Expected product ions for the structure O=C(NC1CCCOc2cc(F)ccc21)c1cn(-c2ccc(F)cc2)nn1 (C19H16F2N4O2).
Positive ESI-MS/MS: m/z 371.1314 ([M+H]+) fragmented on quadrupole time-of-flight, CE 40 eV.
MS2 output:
165.0715 (100); 162.0356 (9); 137.0771 (16); 136.0565 (9); 134.0404 (3); 125.0402 (13); 117.0702 (3); 109.0452 (33)
